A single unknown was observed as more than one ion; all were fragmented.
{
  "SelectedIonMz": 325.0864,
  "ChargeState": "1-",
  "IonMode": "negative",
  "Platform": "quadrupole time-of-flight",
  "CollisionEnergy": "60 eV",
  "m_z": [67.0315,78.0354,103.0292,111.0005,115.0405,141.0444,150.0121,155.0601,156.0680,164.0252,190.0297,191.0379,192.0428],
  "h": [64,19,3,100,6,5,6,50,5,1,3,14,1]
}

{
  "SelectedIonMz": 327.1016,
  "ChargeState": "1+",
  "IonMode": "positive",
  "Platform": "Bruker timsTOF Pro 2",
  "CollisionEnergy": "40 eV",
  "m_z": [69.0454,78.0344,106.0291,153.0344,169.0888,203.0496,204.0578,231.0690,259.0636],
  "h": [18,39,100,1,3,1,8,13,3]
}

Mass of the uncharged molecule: 326.0937 from 325.0864 as [M-H]-, 326.0943 from 327.1016 as [M+H]+.
{"formula": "C17H15ClN4O", "fragments": "from the [M+H]+ precursor, 259.0636 C14H12ClN2O+; 231.0690 C13H12ClN2+; 106.0291 C6H4NO+; 78.0344 C5H4N+; 69.0454 C3H5N2+", "smiles": "O=C(NCC(c1ccc(Cl)cc1)n1ccnc1)c1ccncc1"}
